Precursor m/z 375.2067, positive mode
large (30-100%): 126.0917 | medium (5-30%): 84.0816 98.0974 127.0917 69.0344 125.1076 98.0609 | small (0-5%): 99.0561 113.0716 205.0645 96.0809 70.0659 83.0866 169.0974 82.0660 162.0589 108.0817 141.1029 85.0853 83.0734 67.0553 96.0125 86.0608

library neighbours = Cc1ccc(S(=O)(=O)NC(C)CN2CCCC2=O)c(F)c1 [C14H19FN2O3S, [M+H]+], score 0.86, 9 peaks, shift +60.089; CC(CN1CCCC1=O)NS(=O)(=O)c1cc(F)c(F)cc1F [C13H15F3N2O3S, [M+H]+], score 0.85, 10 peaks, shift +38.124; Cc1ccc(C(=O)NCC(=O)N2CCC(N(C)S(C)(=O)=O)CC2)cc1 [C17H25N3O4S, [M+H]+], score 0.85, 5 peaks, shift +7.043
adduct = [M+H]+
candidate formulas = C16H30N4O4S (+1.7 ppm), C11H25F3N8O3 (-2.0 ppm), C22H25F3N2 (+6.5 ppm), C13H26N8O5 (-8.5 ppm), C12H32ClN6O3P (+8.6 ppm); 60 CHNOPSFCl formulas within 10 ppm
formula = C16H30N4O4S
smiles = CCN(C1CCN(C(=O)NC(C)CN2CCCC2=O)CC1)S(C)(=O)=O
instrument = Bruker timsTOF Pro 2
collision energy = 60 eV
ccs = 183.0
